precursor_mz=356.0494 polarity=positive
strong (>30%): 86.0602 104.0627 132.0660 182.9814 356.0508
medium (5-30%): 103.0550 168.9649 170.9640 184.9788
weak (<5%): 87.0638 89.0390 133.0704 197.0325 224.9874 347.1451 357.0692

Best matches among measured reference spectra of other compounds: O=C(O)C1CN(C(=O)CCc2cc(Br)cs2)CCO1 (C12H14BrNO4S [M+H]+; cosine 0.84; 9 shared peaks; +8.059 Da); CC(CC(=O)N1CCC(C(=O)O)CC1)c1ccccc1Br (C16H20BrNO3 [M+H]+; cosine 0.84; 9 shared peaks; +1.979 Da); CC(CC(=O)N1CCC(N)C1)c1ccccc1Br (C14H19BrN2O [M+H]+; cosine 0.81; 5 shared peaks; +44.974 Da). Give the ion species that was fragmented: [M+H]+. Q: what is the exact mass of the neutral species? 355.0419. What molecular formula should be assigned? C15H18BrNO4. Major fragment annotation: 182.9814 C8H8Br+, 132.0660 C5H10NO3+, 104.0627 C8H8+, 103.0550 C8H7+, 86.0602 C4H8NO+. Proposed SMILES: CC(CC(=O)N1CCOC(C(=O)O)C1)c1ccccc1Br. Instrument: Bruker timsTOF Pro 2. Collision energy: stepped 20/40/60 eV. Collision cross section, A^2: 165.0.
